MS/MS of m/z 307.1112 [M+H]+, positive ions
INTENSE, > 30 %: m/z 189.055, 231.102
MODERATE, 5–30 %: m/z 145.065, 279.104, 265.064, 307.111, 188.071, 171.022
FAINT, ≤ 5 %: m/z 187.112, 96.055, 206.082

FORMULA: C15H18N2O3S
SMILES: CC(C)OC(=O)C1C2NC(=S)NC1(C)Oc1ccccc12
INSTRUMENT: Orbitrap ID-X
COLLISION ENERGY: 30% (normalized)
